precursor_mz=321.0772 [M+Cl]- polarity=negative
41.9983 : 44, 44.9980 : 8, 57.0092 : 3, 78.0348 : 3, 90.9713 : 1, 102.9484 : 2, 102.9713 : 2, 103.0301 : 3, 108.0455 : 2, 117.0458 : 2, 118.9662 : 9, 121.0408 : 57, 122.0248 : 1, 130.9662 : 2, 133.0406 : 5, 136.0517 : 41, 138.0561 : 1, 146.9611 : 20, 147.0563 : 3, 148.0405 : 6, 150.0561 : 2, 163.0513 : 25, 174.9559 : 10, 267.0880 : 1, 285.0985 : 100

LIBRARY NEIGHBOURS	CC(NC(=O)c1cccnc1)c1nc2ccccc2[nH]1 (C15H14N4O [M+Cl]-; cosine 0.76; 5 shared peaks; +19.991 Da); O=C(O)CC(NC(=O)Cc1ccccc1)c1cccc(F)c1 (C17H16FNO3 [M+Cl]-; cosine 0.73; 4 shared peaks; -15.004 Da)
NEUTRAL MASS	286.1066
CANDIDATE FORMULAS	C8H20Cl2N6O (+0.8 ppm), C11H21ClF2N2S (-1.4 ppm), C14H14N4O3 (+4.2 ppm); 15 CHNOPSFCl formulas within 5 ppm
FORMULA	C14H14N4O3
FRAGMENTS	148.0405 C8H6NO2-, 121.0408 C6H5N2O-, 41.9983 CNO-
GROUPS	amide, alcohol, pyridine
SMILES	Cc1ncc(CO)c(C=NNC(=O)c2ccncc2)c1O
NAME	Pyridoxal isonicotinoyl hydrazone
INSTRUMENT	Orbitrap ID-X, MSn scans merged into one pseudo-MS2
COLLISION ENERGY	stepped or merged NCE 15/20/40/60
